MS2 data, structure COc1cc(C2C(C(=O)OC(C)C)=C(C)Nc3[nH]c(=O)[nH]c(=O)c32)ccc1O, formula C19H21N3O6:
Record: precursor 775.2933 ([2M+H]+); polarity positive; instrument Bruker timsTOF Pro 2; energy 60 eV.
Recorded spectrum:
strong (>30%): 222.051 [C9H8N3O4+]
medium (5-30%): 264.098 [C12H14N3O4+] 264.104
weak (<5%): 204.040 [C9H6N3O3+]
